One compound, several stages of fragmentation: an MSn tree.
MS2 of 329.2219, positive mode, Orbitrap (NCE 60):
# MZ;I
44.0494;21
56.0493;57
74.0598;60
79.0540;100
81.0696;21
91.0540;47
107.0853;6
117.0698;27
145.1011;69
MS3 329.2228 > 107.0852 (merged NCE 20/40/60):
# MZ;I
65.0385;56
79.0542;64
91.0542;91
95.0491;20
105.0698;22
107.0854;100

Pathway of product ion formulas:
C20H29N2O2+ -(C12H18N2O2)-> C8H11+
adduct: [M+H]+
formula: C20H28N2O2
name: 1-(2-cyclopropyloxan-4-yl)-3-(3,3-dimethyl-2,3-dihydro-1H-inden-1-yl)urea
smiles: c1ccc2c(c1)C(NC(=O)NC1CCOC(C3CC3)C1)CC2(C)C
